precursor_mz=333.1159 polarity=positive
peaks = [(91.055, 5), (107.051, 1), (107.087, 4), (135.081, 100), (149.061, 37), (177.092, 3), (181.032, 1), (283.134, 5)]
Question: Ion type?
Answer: [M+H]+
Question: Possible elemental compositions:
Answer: C18H20O4S (+1.2 ppm), C19H13FN4O (+3.9 ppm), C8H21FN6O3S2 (-4.3 ppm), C12H10F2N10 (+8.5 ppm); 75 CHNOPSFCl formulas within 10 ppm
Question: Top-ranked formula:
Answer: C18H20O4S
Question: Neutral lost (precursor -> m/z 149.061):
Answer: C9H12O2S
Question: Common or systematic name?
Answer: 5-{[(2-ethoxyphenyl)methanesulfinyl]methyl}-2,3-dihydro-1,4-benzodioxine
Question: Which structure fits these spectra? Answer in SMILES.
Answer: CCOc1ccccc1CS(=O)Cc1cccc2c1OCCO2
Question: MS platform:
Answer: Bruker timsTOF Pro 2
Question: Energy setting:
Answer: 20 eV
Question: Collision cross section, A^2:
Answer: 171.8
